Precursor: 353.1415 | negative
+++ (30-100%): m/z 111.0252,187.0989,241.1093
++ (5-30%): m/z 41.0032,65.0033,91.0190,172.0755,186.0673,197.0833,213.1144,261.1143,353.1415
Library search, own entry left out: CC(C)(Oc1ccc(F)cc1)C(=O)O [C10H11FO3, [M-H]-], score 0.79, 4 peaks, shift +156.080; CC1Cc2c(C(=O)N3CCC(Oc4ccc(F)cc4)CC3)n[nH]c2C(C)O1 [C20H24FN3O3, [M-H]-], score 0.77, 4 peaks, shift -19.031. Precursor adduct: [M-H]-. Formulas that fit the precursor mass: C11H23FN6O4S (+0.6 ppm), C19H19FN4O2 (-1.2 ppm), C14H20ClFN8 (+1.2 ppm), C12H19FN10S (-3.1 ppm), C14H22F4N4S (-3.8 ppm); 34 CHNOPSFCl formulas within 5 ppm. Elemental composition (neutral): C19H19FN4O2. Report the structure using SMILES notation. c1(OC(C)C(=O)Nc2ccccc2-c2n[nH]c(CC)n2)ccccc1F. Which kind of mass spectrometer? Orbitrap ID-X, MSn scans merged into one pseudo-MS2. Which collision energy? stepped or merged NCE 20/30/40/60.
